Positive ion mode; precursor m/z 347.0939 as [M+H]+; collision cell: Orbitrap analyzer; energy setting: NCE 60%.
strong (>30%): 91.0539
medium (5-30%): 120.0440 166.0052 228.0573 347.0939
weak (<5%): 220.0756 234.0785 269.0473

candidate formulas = C13H19ClN4O3S (0.0 ppm), C21H15ClN2O (-1.9 ppm), C11H18N6O3S2 (-4.5 ppm), C16H17F3O3S (+4.5 ppm); 54 CHNOPSFCl formulas within 5 ppm
formula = C21H15ClN2O
precursor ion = C21H16ClN2O+
groups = benzene ring; pyrimidine; aryl chloride
smiles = O=c1c2ccccc2nc(Cc2ccccc2)n1-c1ccccc1Cl
